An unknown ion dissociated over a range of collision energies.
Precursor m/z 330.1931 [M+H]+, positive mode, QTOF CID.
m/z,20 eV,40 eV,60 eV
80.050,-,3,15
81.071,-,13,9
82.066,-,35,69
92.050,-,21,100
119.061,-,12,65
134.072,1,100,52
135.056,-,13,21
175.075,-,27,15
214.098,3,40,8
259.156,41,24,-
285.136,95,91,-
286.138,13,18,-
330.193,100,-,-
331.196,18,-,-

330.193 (C17H24N5O2+) rules the low-energy spectrum, and 92.050 (C6H6N+) rules the high-energy one.
FRAGMENTS: 285.136 C15H17N4O2+; 259.156 C14H19N4O+; 214.098 C12H12N3O+; 135.056 C7H7N2O+; 134.072 C7H8N3+; 119.061 C7H7N2+; 92.050 C6H6N+; 82.066 C5H8N+
FORMULA: C17H23N5O2
SMILES: CCNC(=O)N1CCC(Cc2nc(-c3cccc(C)n3)no2)CC1
